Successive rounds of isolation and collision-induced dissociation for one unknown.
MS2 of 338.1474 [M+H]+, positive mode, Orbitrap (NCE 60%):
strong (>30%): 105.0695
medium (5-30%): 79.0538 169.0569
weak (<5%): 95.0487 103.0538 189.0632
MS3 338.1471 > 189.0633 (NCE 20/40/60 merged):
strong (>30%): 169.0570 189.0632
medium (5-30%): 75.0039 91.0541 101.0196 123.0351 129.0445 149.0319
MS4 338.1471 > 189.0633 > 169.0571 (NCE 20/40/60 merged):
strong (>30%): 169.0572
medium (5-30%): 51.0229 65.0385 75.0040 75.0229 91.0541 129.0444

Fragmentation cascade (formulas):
C17H19F3N3O+ -(C9H11NO)-> C8H8F3N2+ -(FH)-> C8H7F2N2+
1. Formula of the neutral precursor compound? C17H18F3N3O
2. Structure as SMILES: CC(NC(=O)Cn1nc(C(F)(F)F)cc1C1CC1)c1ccccc1
